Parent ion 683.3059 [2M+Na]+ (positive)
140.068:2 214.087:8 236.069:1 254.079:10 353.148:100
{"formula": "C18H22N2O4", "groups": "carboxylic acid; amide; benzene ring", "smiles": "CC(C)C(NC(=O)CCCc1ncc(-c2ccccc2)o1)C(=O)O", "instrument": "Bruker timsTOF Pro 2", "collision_energy": "20/40/60 eV combined", "ccs": "270.3"}
